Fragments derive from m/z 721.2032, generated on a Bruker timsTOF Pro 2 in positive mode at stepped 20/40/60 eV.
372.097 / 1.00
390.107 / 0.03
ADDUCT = [2M+Na]+
NEUTRAL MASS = 349.1072
FORMULA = C14H18F3N3O2S
